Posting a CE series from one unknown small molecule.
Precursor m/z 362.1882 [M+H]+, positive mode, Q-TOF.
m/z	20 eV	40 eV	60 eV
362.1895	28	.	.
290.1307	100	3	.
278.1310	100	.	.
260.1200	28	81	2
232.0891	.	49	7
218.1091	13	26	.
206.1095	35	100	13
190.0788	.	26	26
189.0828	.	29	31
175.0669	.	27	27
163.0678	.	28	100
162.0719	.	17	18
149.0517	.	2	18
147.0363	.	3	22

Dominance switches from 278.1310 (C14H17FN3O2+) to 163.0678 (C9H8FN2+) across the collision energy range.
FRAGMENTS: 290.1307 C15H17FN3O2+; 278.1310 C14H17FN3O2+; 260.1200 C14H15FN3O+; 232.0891 C12H11FN3O+; 218.1091 C12H13FN3+; 206.1095 C11H13FN3+; 190.0788 C10H9FN3+; 189.0828 C11H10FN2+
FORMULA: C19H24FN3O3
SMILES: N#Cc1c(F)cccc1N1CCN(C(=O)CCOC2CCOCC2)CC1
